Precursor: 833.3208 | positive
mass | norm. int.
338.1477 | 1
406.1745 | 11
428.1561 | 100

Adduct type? [2M+Na]+
Calculate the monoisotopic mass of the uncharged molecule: 405.1664
Formula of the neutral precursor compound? C21H22F3N3O2
Instrument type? Bruker timsTOF Pro 2
Energy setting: 20/40/60 eV combined
CCS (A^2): 260.9
